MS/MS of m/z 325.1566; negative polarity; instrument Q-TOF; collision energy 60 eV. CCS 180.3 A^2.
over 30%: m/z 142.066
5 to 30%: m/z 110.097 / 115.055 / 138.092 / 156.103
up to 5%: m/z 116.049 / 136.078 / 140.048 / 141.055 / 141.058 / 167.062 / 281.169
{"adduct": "[M-H]-", "formula": "C19H22N2O3", "groups": "carboxylic acid; amide; benzene ring; piperidine", "smiles": "O=C(O)CCC1CCCCN1C(=O)c1ccc(-c2ccccc2)[nH]1"}
